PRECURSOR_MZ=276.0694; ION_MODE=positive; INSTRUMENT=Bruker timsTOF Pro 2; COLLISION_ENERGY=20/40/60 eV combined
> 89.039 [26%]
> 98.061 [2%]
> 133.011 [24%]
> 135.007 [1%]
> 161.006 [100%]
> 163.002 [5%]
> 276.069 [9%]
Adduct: [M+H]+
Neutral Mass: 275.0616
Formula: C14H13NO3S
Smiles: O=C(O)C1CCN(C(=O)c2cc3ccccc3s2)C1
